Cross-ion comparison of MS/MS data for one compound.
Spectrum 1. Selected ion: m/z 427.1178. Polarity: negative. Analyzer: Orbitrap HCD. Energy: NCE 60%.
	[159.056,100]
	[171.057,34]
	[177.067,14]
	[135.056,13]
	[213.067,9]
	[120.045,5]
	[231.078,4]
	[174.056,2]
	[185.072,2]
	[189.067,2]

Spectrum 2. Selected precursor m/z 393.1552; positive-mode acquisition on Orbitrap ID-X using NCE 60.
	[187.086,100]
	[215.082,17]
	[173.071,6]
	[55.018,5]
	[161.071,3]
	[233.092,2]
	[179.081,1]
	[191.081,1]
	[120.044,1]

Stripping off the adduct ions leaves 392.1484 from 427.1178 as [M+Cl]-, 392.1479 from 393.1552 as [M+H]+.
1. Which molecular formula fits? C21H20N4O4
2. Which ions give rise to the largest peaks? from the [M+Cl]- precursor, 213.067 C12H9N2O2-; 177.067 C9H9N2O2-; 171.057 C10H7N2O-; 159.056 C9H7N2O-; 135.056 C7H7N2O-
3. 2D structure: O=C1COc2cc(NC(=O)CCCc3nc(=O)c4ccccc4[nH]3)ccc2N1C
